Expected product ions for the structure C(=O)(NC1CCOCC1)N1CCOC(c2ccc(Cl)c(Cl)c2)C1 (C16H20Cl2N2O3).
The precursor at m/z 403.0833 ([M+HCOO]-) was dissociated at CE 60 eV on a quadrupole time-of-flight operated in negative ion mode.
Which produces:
abundant (over 30%)	200.0031 [C9H8Cl2N-]; 186.9728 [C8H5Cl2O-]; 144.9620 [C6H3Cl2-]
less abundant (5 to 30%)	200.0083; 198.0368; 170.9775 [C8H5Cl2-]
